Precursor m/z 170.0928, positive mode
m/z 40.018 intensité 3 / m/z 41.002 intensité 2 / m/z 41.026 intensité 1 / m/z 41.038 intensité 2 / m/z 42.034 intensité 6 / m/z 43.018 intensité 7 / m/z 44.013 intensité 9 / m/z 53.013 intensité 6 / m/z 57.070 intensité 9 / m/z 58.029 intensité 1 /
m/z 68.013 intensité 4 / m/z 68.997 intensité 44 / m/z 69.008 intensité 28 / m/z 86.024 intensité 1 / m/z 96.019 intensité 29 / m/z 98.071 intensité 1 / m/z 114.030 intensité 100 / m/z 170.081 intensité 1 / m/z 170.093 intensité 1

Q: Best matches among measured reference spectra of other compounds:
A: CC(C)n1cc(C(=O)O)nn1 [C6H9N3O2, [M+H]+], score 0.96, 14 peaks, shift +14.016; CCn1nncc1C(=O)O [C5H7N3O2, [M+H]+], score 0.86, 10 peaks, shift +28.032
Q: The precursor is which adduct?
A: [M+H]+
Q: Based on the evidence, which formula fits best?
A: C7H11N3O2
Q: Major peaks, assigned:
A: 114.030 C3H4N3O2+; 96.019 C3H2N3O+; 57.070 C4H9+; 53.013 C2HN2+
Q: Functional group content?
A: carboxylic acid
Q: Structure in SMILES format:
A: O=C(O)c1cn(C(C)(C)C)nn1
Q: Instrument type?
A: Orbitrap ID-X, MSn scans merged into one pseudo-MS2
Q: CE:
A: merged NCE 15/20/30/40/60
